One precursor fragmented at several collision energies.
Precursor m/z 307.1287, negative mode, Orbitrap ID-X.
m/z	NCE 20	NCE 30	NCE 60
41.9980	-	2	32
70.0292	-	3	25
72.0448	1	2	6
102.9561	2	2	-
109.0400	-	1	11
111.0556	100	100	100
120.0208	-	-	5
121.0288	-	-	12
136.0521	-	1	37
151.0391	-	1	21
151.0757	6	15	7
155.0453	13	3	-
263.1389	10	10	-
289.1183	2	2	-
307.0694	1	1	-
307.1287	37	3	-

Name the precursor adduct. [M-H]-
Q: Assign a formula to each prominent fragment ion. 155.0453 C6H7N2O3-, 151.0757 C9H11O2-, 136.0521 C8H8O2-, 121.0288 C7H5O2-, 111.0556 C5H7N2O-, 109.0400 C5H5N2O-, 70.0292 C3H4NO-, 41.9980 CNO-
MolecularFormula: C15H20N2O5
Propose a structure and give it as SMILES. COc1cc(CN2CCNC(=O)C2CC(=O)O)cc(OC)c1
